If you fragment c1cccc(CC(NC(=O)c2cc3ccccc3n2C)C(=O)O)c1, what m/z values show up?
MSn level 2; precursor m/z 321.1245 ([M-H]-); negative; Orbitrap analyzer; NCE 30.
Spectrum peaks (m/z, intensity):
ProductMz  I
41.998  7
91.054  7
116.050  2
130.065  100
146.060  2
147.044  4
173.071  3
174.055  7
186.078  11
277.133  7
321.122  2
